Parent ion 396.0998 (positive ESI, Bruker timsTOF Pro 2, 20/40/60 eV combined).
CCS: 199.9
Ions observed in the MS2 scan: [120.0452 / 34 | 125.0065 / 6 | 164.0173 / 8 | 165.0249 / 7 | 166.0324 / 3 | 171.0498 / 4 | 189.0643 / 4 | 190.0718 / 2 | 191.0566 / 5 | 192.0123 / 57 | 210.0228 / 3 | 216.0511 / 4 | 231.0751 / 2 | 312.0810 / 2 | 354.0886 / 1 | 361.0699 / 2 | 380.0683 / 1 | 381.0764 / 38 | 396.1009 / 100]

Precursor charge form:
[M+H]+
For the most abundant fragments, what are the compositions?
381.0764 C17H14F3N3O2S+; 192.0123 C9H6NO2S+; 165.0249 C8H3F2N2+
Q: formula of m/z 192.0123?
C9H6NO2S+
Suggest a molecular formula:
C18H16F3N3O2S
Resolved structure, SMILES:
C(F)(F)(F)c1cc(N(C)C)ccc1NC(=O)c1csc(-c2ccc(C)o2)n1
What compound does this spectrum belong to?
N-[4-(dimethylamino)-2-(trifluoromethyl)phenyl]-2-(5-methylfuran-2-yl)-1,3-thiazole-4-carboxamide
